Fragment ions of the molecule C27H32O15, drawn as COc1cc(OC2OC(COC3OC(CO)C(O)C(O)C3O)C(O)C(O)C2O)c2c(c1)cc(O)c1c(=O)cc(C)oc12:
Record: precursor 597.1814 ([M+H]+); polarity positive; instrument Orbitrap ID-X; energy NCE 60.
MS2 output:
+++ (over 30%):
273.0762
++ (5 to 30%):
230.0578
+ (up to 5%):
258.0526
